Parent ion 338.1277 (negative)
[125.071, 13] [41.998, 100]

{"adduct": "[M+Cl]-", "formula": "C16H21N3O3", "precursor_ion": "C16H21ClN3O3-", "smiles": "CCCCC(=O)Nc1nonc1-c1ccc(OCC)c(C)c1", "instrument": "Orbitrap ID-X", "collision_energy": "NCE 60%"}
